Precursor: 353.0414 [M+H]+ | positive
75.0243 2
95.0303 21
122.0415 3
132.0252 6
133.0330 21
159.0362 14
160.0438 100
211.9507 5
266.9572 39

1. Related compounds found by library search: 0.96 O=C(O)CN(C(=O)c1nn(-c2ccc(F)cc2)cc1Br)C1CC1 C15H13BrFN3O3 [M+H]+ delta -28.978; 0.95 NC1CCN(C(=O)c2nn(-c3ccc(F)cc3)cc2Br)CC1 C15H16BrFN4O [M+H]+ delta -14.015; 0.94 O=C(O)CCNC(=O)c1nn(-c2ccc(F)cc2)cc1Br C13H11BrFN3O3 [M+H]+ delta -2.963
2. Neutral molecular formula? C14H14BrFN4O
3. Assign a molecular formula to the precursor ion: C14H15BrFN4O+
4. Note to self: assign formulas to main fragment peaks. 266.9572 C10H5BrFN2O+, 160.0438 C9H5FN2+, 159.0362 C9H4FN2+, 95.0303 C6H4F+
5. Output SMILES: NC1CCN(C(=O)c2nn(-c3ccc(F)cc3)cc2Br)C1
6. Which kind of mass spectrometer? Bruker timsTOF Pro 2
7. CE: 60 eV
8. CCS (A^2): 170.8
